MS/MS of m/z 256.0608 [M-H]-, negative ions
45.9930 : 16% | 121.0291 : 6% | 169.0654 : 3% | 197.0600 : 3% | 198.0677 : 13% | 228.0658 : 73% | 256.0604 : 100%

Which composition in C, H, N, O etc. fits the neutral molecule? C14H11NO4. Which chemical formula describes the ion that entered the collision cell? C14H10NO4-. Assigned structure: O=Cc1cc(Cc2ccccc2)cc([N+](=O)[O-])c1O. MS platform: Orbitrap ID-X. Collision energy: NCE 20/30/60 merged.
